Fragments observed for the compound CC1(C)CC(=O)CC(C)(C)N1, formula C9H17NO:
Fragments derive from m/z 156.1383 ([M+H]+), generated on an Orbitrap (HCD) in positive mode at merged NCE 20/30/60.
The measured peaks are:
Large (> 30 %): 58.0650 | Medium (5–30 %): 156.1385	83.0490 | Small (≤ 5 %): 55.0541
